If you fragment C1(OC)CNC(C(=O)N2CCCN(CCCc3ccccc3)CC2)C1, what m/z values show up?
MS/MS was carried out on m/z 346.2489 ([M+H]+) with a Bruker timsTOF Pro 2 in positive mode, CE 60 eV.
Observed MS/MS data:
High, 30-100%: m/z 68.0499 [C4H6N+]; 91.0545 [C7H7+]; 100.0762 [C5H10NO+]
Mid, 5-30%: m/z 72.0807 [C4H10N+]; 87.0915 [C4H11N2+]; 94.0653 [C6H8N+]; 148.1125 [C10H14N+]; 162.1283 [C11H16N+]; 191.1550 [C12H19N2+]; 219.1868 [C14H23N2+]
Low, 0-5%: m/z 93.0574 [C6H7N+]; 96.0812 [C6H10N+]; 117.0707 [C9H9+]; 126.0922 [C7H12NO+]; 176.1449 [C12H18N+]; 217.1711 [C14H21N2+]
Collision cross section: 176.8
